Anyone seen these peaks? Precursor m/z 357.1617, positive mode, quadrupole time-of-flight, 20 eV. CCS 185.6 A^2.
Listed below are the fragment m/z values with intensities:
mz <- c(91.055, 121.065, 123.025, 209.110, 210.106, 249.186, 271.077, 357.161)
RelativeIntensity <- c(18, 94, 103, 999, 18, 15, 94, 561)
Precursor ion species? [M+H]+
State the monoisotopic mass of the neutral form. 356.1536
Formula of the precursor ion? C20H22FN2O3+
Peak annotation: 209.110 C11H14FN2O+, 123.025 C7H4FO+, 121.065 C8H9O+
State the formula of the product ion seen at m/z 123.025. C7H4FO+
What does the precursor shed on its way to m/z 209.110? C9H8O2
Which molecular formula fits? C20H21FN2O3
What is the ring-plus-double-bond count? 11
Which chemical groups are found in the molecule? amide; methoxy; benzene ring; piperazine; aryl fluoride
Please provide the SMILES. COc1cccc(CC(=O)N2CCN(C(=O)c3cccc(F)c3)CC2)c1
